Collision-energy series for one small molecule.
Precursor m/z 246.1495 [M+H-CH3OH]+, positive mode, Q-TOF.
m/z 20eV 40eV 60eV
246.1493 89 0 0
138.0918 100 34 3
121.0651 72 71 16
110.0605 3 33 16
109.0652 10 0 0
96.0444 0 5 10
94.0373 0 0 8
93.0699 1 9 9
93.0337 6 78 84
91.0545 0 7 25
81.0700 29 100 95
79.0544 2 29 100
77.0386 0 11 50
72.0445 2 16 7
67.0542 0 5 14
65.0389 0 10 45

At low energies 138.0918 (C8H12NO+) dominates the spectrum; 79.0544 (C6H7+) does so at high energies.
Fragmentation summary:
138.0918 C8H12NO+; 121.0651 C8H9O+; 110.0605 C6H8NO+; 109.0652 C7H9O+; 93.0337 C6H5O+; 91.0545 C7H7+; 81.0700 C6H9+; 79.0544 C6H7+
So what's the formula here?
C16H23NO3
Output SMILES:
COC(=O)C1C2CCC(C2)C1NC(=O)C1CC=CCC1
